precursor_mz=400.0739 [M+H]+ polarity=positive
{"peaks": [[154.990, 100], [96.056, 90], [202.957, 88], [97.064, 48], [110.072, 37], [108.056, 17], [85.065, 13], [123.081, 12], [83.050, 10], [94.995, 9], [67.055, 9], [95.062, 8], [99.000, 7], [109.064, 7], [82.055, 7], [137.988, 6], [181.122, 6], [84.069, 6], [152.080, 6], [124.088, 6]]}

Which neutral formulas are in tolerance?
C10H13F4N9S2 (-1.3 ppm), C16H18ClN3O5S (+2.6 ppm), C10H19ClN7O4PS (+5.2 ppm), C13H13F4N3O7 (-5.9 ppm), C9H21Cl2FN5O5P (+6.2 ppm); 207 CHNOPSFCl formulas within 10 ppm
Determine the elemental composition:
C16H18ClN3O5S
Propose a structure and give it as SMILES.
Cc1c(NS(=O)(=O)c2ccc(C(=O)O)c(Cl)c2)cnn1C1CCOCC1
Instrument:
Bruker timsTOF Pro 2
Which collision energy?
60 eV
Collision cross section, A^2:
190.1
